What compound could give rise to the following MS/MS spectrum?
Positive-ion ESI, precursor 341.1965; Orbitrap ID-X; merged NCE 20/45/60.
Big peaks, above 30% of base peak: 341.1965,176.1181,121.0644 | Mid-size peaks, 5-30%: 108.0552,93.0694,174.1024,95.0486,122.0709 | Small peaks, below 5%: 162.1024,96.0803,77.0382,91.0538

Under [M+H]+, neutral M equals 341.1965 - 1.0073 = 340.1892 Da.
The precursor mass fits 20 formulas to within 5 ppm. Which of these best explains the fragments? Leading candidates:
C14H25ClN8 +0.4 ppm, 68%
C19H24N4O2 -2.1 ppm, 100%
C10H26FN8O2P -2.4 ppm, 54%
C12H21FN10O +2.5 ppm, 100%
C12H24N10S -4.1 ppm, 68%
Candidate C19H24N4O2 preferred (-2.1 ppm, RDBE 10); candidates such as C12H21FN10O achieve the same coverage only with more heteroatom kinds.
Diagnostic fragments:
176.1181 C10H14N3+, loss of C9H11NO2
174.1024 C10H12N3+, loss of C9H13NO2
122.0709 C6H8N3+, loss of C13H17NO2
121.0644 C8H9O+, loss of C11H16N4O
108.0552 C5H6N3+, loss of C14H19NO2
95.0486 C6H7O+, loss of C13H18N4O
93.0694 C7H9+, loss of C12H16N4O2
Match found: C19H24N4O2 / CC(Oc1ccccc1)C(=O)NCC1CCN(c2cnccn2)CC1
